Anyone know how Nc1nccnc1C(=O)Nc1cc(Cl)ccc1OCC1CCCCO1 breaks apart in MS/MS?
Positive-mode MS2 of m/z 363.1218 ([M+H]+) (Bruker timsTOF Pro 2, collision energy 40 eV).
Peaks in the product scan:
94.0408, 999 "C4H4N3+"
81.0708, 285 "C6H9+"
122.0359, 162
79.0552, 116 "C6H7+"
247.0392, 77
112.0517, 66
99.0808, 45 "C6H11O+"
